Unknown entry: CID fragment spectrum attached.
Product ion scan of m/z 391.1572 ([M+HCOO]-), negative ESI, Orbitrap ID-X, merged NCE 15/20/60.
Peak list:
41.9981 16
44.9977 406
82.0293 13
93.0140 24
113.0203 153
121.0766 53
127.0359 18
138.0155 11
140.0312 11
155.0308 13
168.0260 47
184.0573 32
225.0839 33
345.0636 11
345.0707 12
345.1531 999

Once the [M+HCOO]- adduct is accounted for, M = 391.1572 - 44.9982 = 346.1590 Da.
Formula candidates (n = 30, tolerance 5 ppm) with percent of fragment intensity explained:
C14H25F3O6 -3.8 ppm, 80%
C11H28FN4O3PS -4.0 ppm, 92%
C18H20F2N4O -4.4 ppm, 99%
C12H28ClFN4O2S -4.5 ppm, 82%
The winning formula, C18H20F2N4O, shows a -4.4 ppm deviation and RDBE 10.
Product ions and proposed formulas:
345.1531 C18H19F2N4O-, loss of formic acid from the adduct (CH2O2)
225.0839 C11H11F2N2O-, loss of C8H10N2O2
121.0766 C7H9N2-, loss of C12H12F2N2O3
113.0203 C6H3F2-, loss of C13H18N4O3
Output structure O=C(CN1CCn2nc(C3CC3)cc2C1)NCc1cc(F)cc(F)c1, formula C18H20F2N4O.
